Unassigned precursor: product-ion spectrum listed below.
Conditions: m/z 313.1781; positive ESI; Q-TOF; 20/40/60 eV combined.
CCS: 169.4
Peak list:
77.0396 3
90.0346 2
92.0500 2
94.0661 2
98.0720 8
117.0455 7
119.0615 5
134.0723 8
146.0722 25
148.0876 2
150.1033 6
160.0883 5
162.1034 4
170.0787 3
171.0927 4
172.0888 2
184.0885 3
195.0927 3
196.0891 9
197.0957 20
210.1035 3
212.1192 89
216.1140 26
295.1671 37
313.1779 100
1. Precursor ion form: [M+H]+
2. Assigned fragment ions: 295.1671 C16H19N6+, 216.1140 C12H14N3O+, 212.1192 C13H14N3+
3. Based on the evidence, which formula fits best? C16H20N6O
4. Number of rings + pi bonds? 10
5. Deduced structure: Cc1ccc(C#N)c(N2CCCC(O)(Cc3nncn3C)C2)n1
